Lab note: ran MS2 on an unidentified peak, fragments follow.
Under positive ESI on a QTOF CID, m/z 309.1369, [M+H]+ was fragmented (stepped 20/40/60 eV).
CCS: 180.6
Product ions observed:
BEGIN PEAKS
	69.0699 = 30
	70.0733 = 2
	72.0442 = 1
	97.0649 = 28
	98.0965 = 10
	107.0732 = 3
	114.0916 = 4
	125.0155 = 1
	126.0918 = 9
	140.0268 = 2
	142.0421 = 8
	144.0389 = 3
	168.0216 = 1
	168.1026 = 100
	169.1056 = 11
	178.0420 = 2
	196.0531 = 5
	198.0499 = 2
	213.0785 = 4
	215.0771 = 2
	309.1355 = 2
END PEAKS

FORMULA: C16H21ClN2O2
SMILES: Cc1ccc(NC(=O)CCNC(=O)C2CCCC2)cc1Cl
